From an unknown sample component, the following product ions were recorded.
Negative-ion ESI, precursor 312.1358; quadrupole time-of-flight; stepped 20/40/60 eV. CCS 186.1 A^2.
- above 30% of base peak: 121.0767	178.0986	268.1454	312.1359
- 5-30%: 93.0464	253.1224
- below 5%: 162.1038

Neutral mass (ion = [M-H]-): 312.1358 + 1.0073 = 313.1431 Da.
How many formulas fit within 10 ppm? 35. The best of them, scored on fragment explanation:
C8H21FN7O3P +1.0 ppm, 100%
C17H19N3O3 +1.4 ppm, 100%
C14H20FN3O4 -2.3 ppm, 100%
C11H20N7O2P +4.7 ppm, 100%
C10H16FN9O2 +6.3 ppm, 100%
Tied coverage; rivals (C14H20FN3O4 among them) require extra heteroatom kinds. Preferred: C17H19N3O3, +1.4 ppm, RDBE 10.
The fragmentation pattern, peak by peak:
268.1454 C16H18N3O-, loss of carbon dioxide (CO2)
178.0986 C9H12N3O-, loss of C8H6O2
121.0767 C7H9N2-, loss of C10H9NO3
Cleaved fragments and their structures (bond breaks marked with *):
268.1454 *c1ccc(CN(C)C(=O)c2cncnc2C(C)C)cc1
178.0986 *N(C)C(=O)c1cncnc1C(C)C
121.0767 *c1cncnc1C(C)C
All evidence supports C17H19N3O3 with the connectivity CC(C)c1ncncc1C(=O)N(C)Cc1ccc(C(=O)O)cc1.
